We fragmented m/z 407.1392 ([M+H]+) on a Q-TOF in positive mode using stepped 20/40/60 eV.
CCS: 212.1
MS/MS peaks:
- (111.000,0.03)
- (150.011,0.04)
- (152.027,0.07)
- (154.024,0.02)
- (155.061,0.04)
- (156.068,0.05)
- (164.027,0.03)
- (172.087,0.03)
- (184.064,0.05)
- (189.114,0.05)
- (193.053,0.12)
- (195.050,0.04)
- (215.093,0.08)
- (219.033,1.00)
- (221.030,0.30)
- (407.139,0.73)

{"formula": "C21H19ClN6O", "smiles": "Cc1nc(-c2ccc(C)c(NC(=O)c3cnn(-c4cccc(Cl)c4)c3C)c2)n[nH]1", "name": "1-(3-chlorophenyl)-5-methyl-N-[2-methyl-5-(5-methyl-1H-1,2,4-triazol-3-yl)phenyl]-1H-pyrazole-4-carboxamide"}
